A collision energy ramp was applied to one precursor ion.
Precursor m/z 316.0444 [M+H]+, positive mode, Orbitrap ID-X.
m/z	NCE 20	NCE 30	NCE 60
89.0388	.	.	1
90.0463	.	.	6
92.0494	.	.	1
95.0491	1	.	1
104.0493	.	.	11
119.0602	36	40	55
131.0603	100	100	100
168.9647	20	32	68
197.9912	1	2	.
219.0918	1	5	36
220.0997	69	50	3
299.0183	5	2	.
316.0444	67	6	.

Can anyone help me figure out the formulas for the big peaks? 220.0997 C15H12N2+; 219.0918 C15H11N2+; 168.9647 C7H6Br+; 131.0603 C8H7N2+; 119.0602 C7H7N2+; 104.0493 C7H6N+
Formula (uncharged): C15H14BrN3
Identify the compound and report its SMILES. Brc1ccc(CNCc2nc3ccccc3[nH]2)cc1
